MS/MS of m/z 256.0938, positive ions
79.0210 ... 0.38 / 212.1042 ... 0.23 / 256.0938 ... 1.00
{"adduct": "[M+Na]+", "candidate_formulas": "C11H17F2NS (-1.7 ppm), C13H15NO3 (-2.6 ppm), C6H12FN7O2 (+4.0 ppm); 6 CHNOPSFCl formulas within 5 ppm", "formula": "C13H15NO3", "precursor_ion": "C13H15NNaO3+", "fragments": "212.1042 C12H15NNaO+", "smiles": "Cc1ccc(N2CCC(C(=O)O)C2=O)cc1C", "name": "1-(3,4-dimethylphenyl)-2-oxopyrrolidine-3-carboxylic acid", "instrument": "Orbitrap ID-X", "collision_energy": "stepped or merged NCE 20/30/60"}
